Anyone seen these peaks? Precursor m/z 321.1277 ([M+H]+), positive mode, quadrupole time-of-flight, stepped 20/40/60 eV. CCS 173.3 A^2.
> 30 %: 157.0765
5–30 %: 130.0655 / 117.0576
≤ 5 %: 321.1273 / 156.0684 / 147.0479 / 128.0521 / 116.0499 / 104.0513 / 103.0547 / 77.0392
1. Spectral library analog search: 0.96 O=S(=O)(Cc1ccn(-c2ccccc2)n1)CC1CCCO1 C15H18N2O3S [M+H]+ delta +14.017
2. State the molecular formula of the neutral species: C16H20N2O3S
3. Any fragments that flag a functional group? 77.0392 = phenyl
4. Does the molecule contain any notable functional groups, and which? sulfone, benzene ring, pyrazole
5. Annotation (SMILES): O=S(=O)(CCC1CCCO1)Cc1ccn(-c2ccccc2)n1
